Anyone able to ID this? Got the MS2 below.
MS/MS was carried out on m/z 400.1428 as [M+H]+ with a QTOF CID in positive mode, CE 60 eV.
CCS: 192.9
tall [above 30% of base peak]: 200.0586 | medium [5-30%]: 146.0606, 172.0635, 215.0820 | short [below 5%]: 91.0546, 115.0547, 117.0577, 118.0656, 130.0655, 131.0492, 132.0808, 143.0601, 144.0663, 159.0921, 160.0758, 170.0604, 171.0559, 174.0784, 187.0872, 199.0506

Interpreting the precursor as [M+H]+ gives M = 400.1428 - 1.0073, i.e. 399.1355 Da.
Elemental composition C21H22ClN3O3 (+1.4 ppm, RDBE 12), picked from 135 formulas within 10 ppm.
Key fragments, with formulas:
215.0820 C12H11N2O2+, loss of C9H12ClNO
199.0506 C11H7N2O2+, loss of C10H16ClNO
187.0872 C11H11N2O+, loss of C10H12ClNO2
146.0606 C9H8NO+, loss of C12H15ClN2O2
118.0656 C8H8N+, loss of C13H15ClN2O3
Fragmentation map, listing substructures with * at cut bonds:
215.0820 *C(=O)c1cn(C)nc1-c1ccccc1OC
187.0872 *c1cn(C)nc1-c1ccccc1OC
146.0606 *NCC(OC)c1ccccc1*
Top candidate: N-[2-(2-chlorophenyl)-2-methoxyethyl]-3-(2-methoxyphenyl)-1-methyl-1H-pyrazole-4-carboxamide, C21H22ClN3O3, SMILES COc1ccccc1-c1nn(C)cc1C(=O)NCC(OC)c1ccccc1Cl
Because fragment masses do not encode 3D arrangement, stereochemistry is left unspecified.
